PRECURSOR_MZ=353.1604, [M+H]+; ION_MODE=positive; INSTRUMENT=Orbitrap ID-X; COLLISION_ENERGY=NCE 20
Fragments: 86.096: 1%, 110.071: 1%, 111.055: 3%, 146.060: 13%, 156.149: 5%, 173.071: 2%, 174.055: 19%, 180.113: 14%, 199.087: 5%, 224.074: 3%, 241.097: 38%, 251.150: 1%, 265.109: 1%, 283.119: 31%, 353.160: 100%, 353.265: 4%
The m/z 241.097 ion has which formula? C14H13N2O2+
What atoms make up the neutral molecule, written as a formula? C19H20N4O3
Structure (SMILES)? CC(C)c1nc(C2CN(C(=O)c3ccc4ccccc4n3)CCO2)no1
